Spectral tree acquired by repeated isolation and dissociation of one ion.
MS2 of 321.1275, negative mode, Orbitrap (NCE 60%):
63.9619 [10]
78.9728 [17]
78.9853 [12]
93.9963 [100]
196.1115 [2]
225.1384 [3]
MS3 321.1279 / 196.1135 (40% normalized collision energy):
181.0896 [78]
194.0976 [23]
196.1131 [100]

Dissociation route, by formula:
C16H21N2O3S-, minus C2H7NO3S gives C14H14N-
Question: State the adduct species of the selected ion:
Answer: [M-H]-
Question: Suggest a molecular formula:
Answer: C16H22N2O3S
Question: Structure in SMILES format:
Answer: CS(=O)(=O)N1CCC(C(=O)NC2(c3ccccc3)CC2)CC1
